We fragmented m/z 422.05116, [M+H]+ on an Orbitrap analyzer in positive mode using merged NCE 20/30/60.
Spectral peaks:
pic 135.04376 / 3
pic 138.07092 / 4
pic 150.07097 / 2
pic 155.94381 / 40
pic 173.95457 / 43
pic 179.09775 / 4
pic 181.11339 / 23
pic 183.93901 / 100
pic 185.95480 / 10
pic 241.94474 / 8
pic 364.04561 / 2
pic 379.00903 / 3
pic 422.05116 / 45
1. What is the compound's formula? C18H17BrFN3O3
2. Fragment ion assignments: 183.93901 C6H3BrNO+; 173.95457 C5H5BrNO+; 155.94381 C5H3BrN+
3. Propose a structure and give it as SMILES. O=C(OCC(=O)N1CCN(c2ccc(F)cc2)CC1)c1cncc(Br)c1
